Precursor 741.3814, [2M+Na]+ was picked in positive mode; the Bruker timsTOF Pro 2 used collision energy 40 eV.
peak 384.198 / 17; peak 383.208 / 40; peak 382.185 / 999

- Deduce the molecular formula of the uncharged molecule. C18H25N5O3
